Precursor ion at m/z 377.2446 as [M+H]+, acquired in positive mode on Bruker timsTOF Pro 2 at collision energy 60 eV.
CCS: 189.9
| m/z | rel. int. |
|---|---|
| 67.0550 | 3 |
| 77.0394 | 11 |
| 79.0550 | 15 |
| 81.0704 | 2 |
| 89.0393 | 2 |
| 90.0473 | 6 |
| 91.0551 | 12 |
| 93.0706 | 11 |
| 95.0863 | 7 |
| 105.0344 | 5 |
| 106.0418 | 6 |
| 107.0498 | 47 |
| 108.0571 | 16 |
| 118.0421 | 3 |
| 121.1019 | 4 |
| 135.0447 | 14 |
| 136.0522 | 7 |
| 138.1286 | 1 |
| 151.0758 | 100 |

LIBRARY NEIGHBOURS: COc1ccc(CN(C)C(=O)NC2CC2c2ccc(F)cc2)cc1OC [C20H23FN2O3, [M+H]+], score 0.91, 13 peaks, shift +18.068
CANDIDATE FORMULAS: C22H28N6 (-0.6 ppm), C21H32N2O4 (+3.0 ppm), C11H31ClF2N10 (-4.4 ppm), C20H35F2O2P (+8.1 ppm); 33 CHNOPSFCl formulas within 10 ppm
FORMULA: C21H32N2O4
SMILES: O(CC)C1CC(NC(=O)NCc2ccc(OC)c(OC)c2)C12CCCCC2
